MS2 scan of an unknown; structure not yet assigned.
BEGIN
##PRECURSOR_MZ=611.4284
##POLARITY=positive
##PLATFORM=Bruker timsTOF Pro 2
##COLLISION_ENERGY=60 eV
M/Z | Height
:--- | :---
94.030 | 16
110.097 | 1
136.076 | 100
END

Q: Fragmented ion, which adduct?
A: [2M+H]+
Q: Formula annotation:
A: C17H27N3O2
Q: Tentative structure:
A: c1cc(C(=O)NC2CCC(=O)NC2C(C)(C)C)n(C(C)C)c1
